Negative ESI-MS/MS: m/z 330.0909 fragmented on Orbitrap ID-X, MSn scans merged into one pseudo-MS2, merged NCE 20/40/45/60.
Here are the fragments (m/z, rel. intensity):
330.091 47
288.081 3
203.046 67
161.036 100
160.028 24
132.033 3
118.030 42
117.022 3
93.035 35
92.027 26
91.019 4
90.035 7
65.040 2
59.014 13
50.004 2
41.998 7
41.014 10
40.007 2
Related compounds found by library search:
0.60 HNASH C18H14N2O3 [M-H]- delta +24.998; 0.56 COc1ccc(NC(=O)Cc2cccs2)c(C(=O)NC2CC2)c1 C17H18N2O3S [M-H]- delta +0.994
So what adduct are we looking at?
[M-H]-
Formula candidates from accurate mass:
C13H21ClF3NOS (-0.8 ppm), C14H19FNO5P (-0.9 ppm), C11H17F4N3O2S (+1.3 ppm), C16H17N3O3S (-2.7 ppm), C14H11F2N7O (-3.4 ppm); 34 CHNOPSFCl formulas within 5 ppm
MolecularFormula:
C16H17N3O3S
What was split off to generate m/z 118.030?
C9H12N2O2S
Propose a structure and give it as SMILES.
CC(=O)Oc1cccc(C(=O)Nc2nnc(C3CCCC3)s2)c1
